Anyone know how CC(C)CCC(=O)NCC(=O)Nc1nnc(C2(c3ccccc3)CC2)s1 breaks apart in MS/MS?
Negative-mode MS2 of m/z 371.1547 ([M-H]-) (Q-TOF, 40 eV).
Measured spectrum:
(98.0358; 100.0)
(216.0599; 94.6) [C11H10N3S-]
(154.0874; 46.8) [C8H12NO2-]
(196.1091; 43.7)
(273.0817; 35.7) [C13H13N4OS-]
(72.9865; 21.4)
(130.0077; 6.9) [C3H4N3OS-]
(133.0116; 4.7)
(126.0928; 3.7) [C7H12NO-]
(239.0945; 3.6)
(80.0255; 2.9)
(211.0989; 2.6)
Collision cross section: 204.8
